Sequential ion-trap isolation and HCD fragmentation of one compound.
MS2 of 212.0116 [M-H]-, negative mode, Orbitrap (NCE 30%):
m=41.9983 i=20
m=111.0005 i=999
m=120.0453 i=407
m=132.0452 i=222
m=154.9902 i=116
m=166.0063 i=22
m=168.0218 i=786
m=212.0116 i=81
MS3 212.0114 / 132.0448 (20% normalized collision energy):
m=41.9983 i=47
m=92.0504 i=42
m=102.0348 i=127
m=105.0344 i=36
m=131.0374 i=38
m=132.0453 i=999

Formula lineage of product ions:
C9H7ClNO3-, minus CHClO2 gives C8H6NO-
Which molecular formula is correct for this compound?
C9H8ClNO3
Chemical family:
Organic acids and derivatives > Carboxylic acids and derivatives
Report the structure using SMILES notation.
O=C(O)CNC(=O)c1ccc(Cl)cc1
